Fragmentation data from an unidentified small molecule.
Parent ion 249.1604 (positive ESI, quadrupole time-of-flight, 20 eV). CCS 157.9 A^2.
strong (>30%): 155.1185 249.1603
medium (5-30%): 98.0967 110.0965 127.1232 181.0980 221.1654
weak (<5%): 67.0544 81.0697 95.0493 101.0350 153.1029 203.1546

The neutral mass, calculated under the [M+H]+ assumption, is 249.1604 - 1.0073 = 248.1531 Da.
7 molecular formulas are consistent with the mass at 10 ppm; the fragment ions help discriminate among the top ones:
C7H20N8S -0.2 ppm, 32%
C11H21FN2O3 -2.0 ppm, 82%
C14H20N2O2 +2.6 ppm, 100%
C9H21ClN6 +6.0 ppm, 22%
C7H17FN8O +8.8 ppm, 27%
Of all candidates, C14H20N2O2 explains the product ions best (+2.6 ppm, RDBE 6).
Fragment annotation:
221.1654 C13H21N2O+, loss of carbon monoxide (CO)
203.1546 C13H19N2+, loss of CH2O2
181.0980 C9H13N2O2+, loss of C5H8
155.1185 C8H15N2O+, loss of C6H6O
127.1232 C7H15N2+, loss of C7H6O2
110.0965 C7H12N+, loss of C7H9NO2
98.0967 C6H12N+, loss of C8H9NO2
Cleavage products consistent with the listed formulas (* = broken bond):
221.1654 *CN(C(=O)C1CC=CC1)C1CCCCC1N*
181.0980 *C(=O)N1CC(=O)NC2CCCCC21
155.1185 *N1CC(=O)NC2CCCCC21
98.0967 *NC1CCCCC1*
Taken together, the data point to O=C1CN(C(=O)C2CC=CC2)C2CCCCC2N1 (C14H20N2O2).
